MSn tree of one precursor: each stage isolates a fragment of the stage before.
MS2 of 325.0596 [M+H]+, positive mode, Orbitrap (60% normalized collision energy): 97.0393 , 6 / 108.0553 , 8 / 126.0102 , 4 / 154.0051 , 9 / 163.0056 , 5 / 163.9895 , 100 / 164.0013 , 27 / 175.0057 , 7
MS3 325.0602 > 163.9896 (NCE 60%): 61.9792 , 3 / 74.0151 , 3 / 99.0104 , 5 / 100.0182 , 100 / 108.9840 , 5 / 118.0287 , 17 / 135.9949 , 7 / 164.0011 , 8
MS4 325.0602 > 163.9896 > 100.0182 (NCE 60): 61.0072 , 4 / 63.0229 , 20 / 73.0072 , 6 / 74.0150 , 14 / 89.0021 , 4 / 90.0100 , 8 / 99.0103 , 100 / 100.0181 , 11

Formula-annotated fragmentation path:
C15H10ClN6O+ -(C7H7N5)-> C8H3ClNO+ -(CHClO)-> C7H2N+
- Candidate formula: C15H9ClN6O
- Inferred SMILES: N#Cc1ccc(Cl)c(C(=O)Nc2cnn(-c3ncccn3)c2)c1
